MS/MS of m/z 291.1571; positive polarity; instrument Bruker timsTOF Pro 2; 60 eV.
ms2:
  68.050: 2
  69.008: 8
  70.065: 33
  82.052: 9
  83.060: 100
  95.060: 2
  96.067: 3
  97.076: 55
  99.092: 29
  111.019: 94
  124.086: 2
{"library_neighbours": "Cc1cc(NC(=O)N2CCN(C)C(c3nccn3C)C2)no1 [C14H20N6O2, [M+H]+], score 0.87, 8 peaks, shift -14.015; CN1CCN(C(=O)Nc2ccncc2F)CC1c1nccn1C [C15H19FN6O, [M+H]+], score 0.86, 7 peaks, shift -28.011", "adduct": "[M+H]+", "formula": "C13H18N6O2", "precursor_ion": "C13H19N6O2+", "fragments": "111.019 C4H3N2O2+; 99.092 C5H11N2+; 97.076 C5H9N2+; 83.060 C4H7N2+; 70.065 C4H8N+", "smiles": "CN1CCN(C(=O)Nc2ccon2)CC1c1nccn1C"}
